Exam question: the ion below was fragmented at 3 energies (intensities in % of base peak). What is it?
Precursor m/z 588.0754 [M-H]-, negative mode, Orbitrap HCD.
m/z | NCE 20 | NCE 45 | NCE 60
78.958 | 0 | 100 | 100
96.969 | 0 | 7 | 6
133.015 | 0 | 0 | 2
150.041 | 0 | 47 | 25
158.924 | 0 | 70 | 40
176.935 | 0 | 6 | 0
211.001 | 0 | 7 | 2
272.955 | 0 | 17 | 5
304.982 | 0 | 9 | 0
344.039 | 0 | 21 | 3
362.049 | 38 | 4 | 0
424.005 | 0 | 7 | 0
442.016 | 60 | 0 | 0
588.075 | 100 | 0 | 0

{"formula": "C16H25N5O15P2", "smiles": "CC1OC(OP(=O)(O)OP(=O)(O)OCC2OC(n3cnc4c(=O)nc(N)[nH]c43)C(O)C2O)C(O)C(O)C1O", "name": "GDP-L-fucose"}
